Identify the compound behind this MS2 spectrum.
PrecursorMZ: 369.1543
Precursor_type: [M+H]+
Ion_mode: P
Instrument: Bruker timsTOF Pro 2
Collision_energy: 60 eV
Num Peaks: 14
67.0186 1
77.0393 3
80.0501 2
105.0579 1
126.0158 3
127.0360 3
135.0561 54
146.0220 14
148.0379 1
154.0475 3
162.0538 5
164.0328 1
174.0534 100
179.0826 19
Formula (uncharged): C17H19F3N4O2. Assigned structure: CC1Cc2c(C(=O)NCCc3ccc(C(F)(F)F)cn3)n[nH]c2C(C)O1.
